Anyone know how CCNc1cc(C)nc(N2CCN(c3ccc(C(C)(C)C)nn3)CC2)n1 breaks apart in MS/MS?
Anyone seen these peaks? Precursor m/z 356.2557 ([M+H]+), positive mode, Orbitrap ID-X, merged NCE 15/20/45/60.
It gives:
(356.2553, 999) [C19H30N7+] (178.1338, 443) [C10H16N3+] (179.1290, 370) [C9H15N4+] (163.1101, 166) [C9H13N3+] (205.1447, 112) [C11H17N4+] (204.1494, 73) [C12H18N3+] (148.0866, 33) [C8H10N3+] (151.0975, 32) [C7H11N4+] (189.1258, 24) [C11H15N3+].
